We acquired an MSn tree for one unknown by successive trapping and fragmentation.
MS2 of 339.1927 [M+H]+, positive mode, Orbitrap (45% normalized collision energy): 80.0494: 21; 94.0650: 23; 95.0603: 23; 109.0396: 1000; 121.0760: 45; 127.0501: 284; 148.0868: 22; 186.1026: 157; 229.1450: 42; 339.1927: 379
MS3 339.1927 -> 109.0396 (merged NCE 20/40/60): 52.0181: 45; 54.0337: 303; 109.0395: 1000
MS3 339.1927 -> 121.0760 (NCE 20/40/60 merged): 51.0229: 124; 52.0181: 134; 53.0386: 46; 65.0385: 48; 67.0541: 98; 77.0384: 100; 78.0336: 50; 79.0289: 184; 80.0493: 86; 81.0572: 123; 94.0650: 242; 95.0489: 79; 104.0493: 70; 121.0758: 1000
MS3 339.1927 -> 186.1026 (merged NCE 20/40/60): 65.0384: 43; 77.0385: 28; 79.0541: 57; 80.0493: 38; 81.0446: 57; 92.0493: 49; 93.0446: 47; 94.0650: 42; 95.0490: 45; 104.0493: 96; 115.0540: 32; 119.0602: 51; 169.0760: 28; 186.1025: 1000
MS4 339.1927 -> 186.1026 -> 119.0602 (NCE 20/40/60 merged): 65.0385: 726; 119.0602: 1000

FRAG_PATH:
C18H23N6O+ -(C13H18N4)-> C5H5N2O+
C18H23N6O+ -(C11H14N4O)-> C7H9N2+
C18H23N6O+ -(C7H11N3O)-> C11H12N3+ -(C4H5N)-> C7H7N2+
- Formula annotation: C18H22N6O
- Structure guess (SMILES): Cn1ccc(C(=O)N2CC3CN(c4ccc(C5CC5)nn4)CC3C2)n1
